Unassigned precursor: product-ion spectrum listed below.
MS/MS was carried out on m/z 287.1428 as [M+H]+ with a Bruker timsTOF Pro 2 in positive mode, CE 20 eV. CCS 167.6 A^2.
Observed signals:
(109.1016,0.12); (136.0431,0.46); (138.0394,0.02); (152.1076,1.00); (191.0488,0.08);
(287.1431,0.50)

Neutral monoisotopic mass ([M+H]+): 287.1428 - 1.0073 = 286.1355 Da
formula_candidates=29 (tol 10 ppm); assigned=C13H22N2O3S; error=+1.4 ppm; rdbe=4
Explaining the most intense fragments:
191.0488 C6H11N2O3S+, loss of C7H12
152.1076 C9H14NO+, loss of C4H9NO2S
136.0431 C4H10NO2S+, loss of C9H13NO
109.1016 C8H13+, loss of C5H10N2O3S
Annotated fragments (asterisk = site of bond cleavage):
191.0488 *CNC(=O)NC1CCS(=O)(=O)C1
152.1076 *C(=O)NCCC1=CCCCC1
136.0431 *NC1CCS(=O)(=O)C1
109.1016 *CCC1=CCCCC1
Structure: O=C(NCCC1=CCCCC1)NC1CCS(=O)(=O)C1 (C13H22N2O3S).
